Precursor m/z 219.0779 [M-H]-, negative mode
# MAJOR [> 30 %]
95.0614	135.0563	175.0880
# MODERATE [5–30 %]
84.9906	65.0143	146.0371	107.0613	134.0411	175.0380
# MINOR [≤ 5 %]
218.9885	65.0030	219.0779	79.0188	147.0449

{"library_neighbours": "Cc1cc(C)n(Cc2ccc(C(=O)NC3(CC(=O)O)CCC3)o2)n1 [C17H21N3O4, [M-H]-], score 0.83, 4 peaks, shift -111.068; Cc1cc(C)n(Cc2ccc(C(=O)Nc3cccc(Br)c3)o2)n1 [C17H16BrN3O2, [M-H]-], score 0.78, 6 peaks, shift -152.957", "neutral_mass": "220.0848", "candidate_formulas": "C11H12N2O3 (+1.7 ppm), C9H14F2N2S (+2.7 ppm), C8H13FN2O4 (-3.4 ppm)", "formula": "C11H12N2O3", "groups": "carboxylic acid; furan; pyrazole", "smiles": "Cc1cc(C)n(Cc2ccc(C(=O)O)o2)n1", "instrument": "Orbitrap ID-X, MSn scans merged into one pseudo-MS2", "collision_energy": "NCE 15/20/40/60 merged"}
